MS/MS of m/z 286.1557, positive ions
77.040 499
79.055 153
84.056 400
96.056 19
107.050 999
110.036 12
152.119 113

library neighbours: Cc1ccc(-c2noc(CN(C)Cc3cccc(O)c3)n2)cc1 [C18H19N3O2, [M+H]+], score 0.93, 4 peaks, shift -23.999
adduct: [M+H]+
formula: C16H19N3O2
smiles: C1CCCC1c1cc(NC(=O)Cc2cccc(O)c2)n[nH]1
instrument: Bruker timsTOF Pro 2
collision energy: 60 eV
ccs: 175.5
